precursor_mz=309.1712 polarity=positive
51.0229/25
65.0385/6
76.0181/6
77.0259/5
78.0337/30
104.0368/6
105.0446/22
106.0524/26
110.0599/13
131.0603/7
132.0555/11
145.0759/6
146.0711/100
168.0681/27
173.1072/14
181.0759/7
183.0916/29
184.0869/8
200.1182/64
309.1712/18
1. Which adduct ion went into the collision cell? [M+H]+
2. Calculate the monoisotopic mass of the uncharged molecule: 308.1637
3. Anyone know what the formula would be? C18H20N4O
4. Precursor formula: C18H21N4O+
5. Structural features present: nitrile; pyridine; piperidine
6. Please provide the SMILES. Cc1cc(OCC2CCCN(c3cccnc3C#N)C2)ccn1
7. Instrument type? Orbitrap ID-X, MSn scans merged into one pseudo-MS2
8. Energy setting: NCE 20/30/40/60 merged
